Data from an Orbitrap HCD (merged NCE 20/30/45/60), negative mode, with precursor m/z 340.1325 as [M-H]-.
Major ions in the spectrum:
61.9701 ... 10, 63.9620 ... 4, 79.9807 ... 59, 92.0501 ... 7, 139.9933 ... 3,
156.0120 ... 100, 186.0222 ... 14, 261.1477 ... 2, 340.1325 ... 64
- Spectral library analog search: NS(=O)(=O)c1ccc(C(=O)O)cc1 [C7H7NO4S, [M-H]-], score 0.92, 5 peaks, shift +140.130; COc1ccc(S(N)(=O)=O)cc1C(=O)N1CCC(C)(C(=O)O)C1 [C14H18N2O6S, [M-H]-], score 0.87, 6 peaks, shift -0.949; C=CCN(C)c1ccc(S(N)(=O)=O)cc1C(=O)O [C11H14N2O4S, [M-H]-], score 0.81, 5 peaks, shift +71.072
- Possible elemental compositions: C14H25ClFNO5 (-2.2 ppm), C18H20ClN5 (-2.8 ppm), C15H23N3O4S (-3.4 ppm), C15H29ClFNS2 (-4.8 ppm); 27 CHNOPSFCl formulas within 5 ppm
- Which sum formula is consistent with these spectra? C15H23N3O4S
- Present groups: amide, methoxy, tertiary amine, sulfonamide, benzene ring, pyrrolidine
- Structure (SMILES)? CCN1CCCC1CNC(=O)c1cc(S(N)(=O)=O)ccc1OC
- Compound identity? Levosulpiride
